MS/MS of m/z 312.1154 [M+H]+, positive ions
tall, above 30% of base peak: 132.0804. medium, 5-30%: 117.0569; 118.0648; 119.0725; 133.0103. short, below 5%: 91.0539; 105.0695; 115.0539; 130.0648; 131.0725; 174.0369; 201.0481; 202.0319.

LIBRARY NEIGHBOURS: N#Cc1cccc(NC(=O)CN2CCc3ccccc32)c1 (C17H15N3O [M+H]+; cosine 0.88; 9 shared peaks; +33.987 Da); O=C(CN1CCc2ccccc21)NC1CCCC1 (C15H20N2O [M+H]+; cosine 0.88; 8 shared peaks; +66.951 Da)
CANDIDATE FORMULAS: C18H18NO2P (+2.0 ppm), C9H18F5N3OS (-3.1 ppm), C17H17N3OS (-3.6 ppm), C9H19ClFN7S (-4.5 ppm); 22 CHNOPSFCl formulas within 5 ppm
FORMULA: C17H17N3OS
SMILES: Cc1sc(NC(=O)CN2CCc3ccccc32)c(C#N)c1C
INSTRUMENT: Orbitrap ID-X
COLLISION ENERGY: NCE 60%
